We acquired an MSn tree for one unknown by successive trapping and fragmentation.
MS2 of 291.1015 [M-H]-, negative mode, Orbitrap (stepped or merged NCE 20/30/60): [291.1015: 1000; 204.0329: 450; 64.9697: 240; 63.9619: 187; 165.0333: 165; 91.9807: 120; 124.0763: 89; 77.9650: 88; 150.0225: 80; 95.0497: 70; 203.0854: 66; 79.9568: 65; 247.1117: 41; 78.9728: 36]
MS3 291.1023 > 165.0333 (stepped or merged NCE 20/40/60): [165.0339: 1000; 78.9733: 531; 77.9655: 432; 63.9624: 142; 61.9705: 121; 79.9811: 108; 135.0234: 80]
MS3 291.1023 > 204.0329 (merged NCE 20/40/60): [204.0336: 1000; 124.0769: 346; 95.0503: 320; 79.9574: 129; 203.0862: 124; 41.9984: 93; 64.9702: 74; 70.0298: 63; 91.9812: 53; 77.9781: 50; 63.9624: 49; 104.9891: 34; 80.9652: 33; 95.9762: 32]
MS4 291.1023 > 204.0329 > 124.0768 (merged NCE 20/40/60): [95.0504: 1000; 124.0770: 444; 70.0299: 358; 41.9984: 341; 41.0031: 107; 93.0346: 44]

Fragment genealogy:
C11H19N2O5S- -(C7H10O2)-> C4H9N2O3S-
C11H19N2O5S- -(C4H9NO)-> C7H10NO4S- -(O3S)-> C7H10NO-
- Which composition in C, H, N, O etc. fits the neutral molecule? C11H20N2O5S
- Top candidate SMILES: O=C(O)CCC1CCN(S(=O)(=O)N2CCOCC2)C1
